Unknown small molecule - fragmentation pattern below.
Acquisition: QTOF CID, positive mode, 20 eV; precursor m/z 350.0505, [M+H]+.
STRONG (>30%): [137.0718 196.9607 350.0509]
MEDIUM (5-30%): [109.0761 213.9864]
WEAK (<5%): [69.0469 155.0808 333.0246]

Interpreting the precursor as [M+H]+ gives M = 350.0505 - 1.0073, i.e. 349.0432 Da.
The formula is C15H16BrN3O2 (+1.8 ppm, RDBE 9).
Can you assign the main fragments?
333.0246 C15H14BrN2O2+, loss of ammonia (H3N)
213.9864 C8H9BrNO+, loss of C7H8N2O
196.9607 C8H6BrO+, loss of C7H11N3O
137.0718 C7H9N2O+, loss of C8H8BrNO
109.0761 C6H9N2+, loss of C9H8BrNO2
Putative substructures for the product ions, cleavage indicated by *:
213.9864 *NC(=O)c1cccc(Br)c1C
196.9607 *C(=O)c1cccc(Br)c1C
137.0718 *C1(c2ncc[nH]2)CCOC1
What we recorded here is 3-bromo-N-[3-(1H-imidazol-2-yl)oxolan-3-yl]-2-methylbenzamide, with formula C15H16BrN3O2 and SMILES Cc1c(Br)cccc1C(=O)NC1(c2ncc[nH]2)CCOC1.
